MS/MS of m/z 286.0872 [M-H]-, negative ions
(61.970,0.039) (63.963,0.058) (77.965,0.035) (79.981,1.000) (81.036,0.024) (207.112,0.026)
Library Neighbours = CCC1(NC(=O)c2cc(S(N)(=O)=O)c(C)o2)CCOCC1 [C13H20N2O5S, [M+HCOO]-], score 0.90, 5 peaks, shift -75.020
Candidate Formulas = C11H15ClFN5O (-1.5 ppm), C11H17N3O4S (+1.7 ppm), C13H18ClNO4 (+7.1 ppm), C10H20Cl2FN3O (-7.9 ppm), C17H12F3N (+8.0 ppm); 38 CHNOPSFCl formulas within 10 ppm
Formula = C11H17N3O4S
Precursor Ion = C11H16N3O4S-
Fragments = 79.981 H2NO2S-; 63.963 O2S-; 61.970 NOS-
Rdbe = 5
Smiles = O=S(N)(=O)c1cc(C(=O)N2CCNC(C)C2)oc1C
Name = 2-methyl-5-(3-methylpiperazine-1-carbonyl)furan-3-sulfonamide
Instrument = Bruker timsTOF Pro 2
Collision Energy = 40 eV
Ccs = 173.1
